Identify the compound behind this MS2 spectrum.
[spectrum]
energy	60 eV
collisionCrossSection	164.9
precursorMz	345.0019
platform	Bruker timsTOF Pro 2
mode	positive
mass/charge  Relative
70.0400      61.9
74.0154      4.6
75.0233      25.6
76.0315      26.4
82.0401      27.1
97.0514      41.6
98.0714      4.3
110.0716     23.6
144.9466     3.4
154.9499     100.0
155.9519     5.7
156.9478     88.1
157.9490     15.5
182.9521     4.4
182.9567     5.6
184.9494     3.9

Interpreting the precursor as [M+H]+ gives M = 345.0019 - 1.0073, i.e. 343.9946 Da.
Elemental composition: C11H13BrN4O2S, +1.1 ppm, RDBE 7.
Annotated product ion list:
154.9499 C6H4Br+, loss of C5H10N4O2S
110.0716 C5H8N3+, loss of C6H6BrNO2S
97.0514 C3H5N4+, loss of C8H9BrO2S
82.0401 C3H4N3+, loss of C8H10BrNO2S
76.0315 C6H4+, loss of C5H10BrN4O2S
75.0233 C6H3+, loss of C5H11BrN4O2S
70.0400 C2H4N3+, loss of C9H10BrNO2S
Observed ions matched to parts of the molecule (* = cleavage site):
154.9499 *c1ccccc1Br
110.0716 *Cc1nncn1CC
97.0514 *NCc1nncn1*
76.0315 *c1ccccc1*
Name: 2-bromo-N-[(4-ethyl-4H-1,2,4-triazol-3-yl)methyl]benzene-1-sulfonamide; Formula: C11H13BrN4O2S; SMILES: CCn1cnnc1CNS(=O)(=O)c1ccccc1Br
Isomeric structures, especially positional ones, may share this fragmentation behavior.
